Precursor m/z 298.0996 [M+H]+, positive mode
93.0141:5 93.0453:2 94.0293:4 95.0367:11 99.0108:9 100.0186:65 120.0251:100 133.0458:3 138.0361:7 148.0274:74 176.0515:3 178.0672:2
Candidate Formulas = C7H14F2N7O2P (+2.9 ppm), C16H12FN3O2 (+3.3 ppm), C8H16F5N3OS (-3.7 ppm), C8H16FN5O4S (+5.5 ppm), C12H18ClF2NO3 (-6.7 ppm); 36 CHNOPSFCl formulas within 10 ppm
Formula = C16H12FN3O2
Fragments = 148.0274 C7H4N2O2+, 120.0251 C7H3FN+, 100.0186 C7H2N+, 99.0108 C7HN+, 95.0367 C5H5NO+
Rdbe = 12
Groups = amide, nitrile, benzene ring, pyridine, aryl fluoride
Name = 2-fluoro-6-{3-methyl-1H,2H,3H-pyrido[2,3-b][1,4]oxazine-1-carbonyl}benzonitrile
Smiles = c1(F)cccc(C(=O)N2CC(C)Oc3ncccc32)c1C#N
Instrument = Bruker timsTOF Pro 2
Collision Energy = 60 eV
Ccs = 161.8
